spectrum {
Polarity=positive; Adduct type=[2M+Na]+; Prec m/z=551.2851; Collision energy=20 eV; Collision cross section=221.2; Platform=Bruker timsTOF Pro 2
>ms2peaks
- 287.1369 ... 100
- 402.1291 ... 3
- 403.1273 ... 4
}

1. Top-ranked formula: C14H20N2O3
